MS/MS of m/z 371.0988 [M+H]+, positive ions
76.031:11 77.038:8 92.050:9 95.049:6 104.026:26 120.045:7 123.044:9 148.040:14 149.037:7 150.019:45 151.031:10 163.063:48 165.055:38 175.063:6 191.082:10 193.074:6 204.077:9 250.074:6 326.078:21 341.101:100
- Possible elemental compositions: C17H14N4O6 (+0.5 ppm), C8H22ClF2N6O2PS (-1.1 ppm), C11H20Cl2N6O4 (-2.1 ppm); 144 CHNOPSFCl formulas within 10 ppm
- Neutral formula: C17H14N4O6
- What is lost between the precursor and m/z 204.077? C7H5NO4
- Which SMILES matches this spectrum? COc1ccc(-c2nonc2NC(=O)c2cccc([N+](=O)[O-])c2)cc1OC
- Which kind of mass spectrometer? Bruker timsTOF Pro 2
- Which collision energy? 20/40/60 eV combined
- CCS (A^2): 185.3
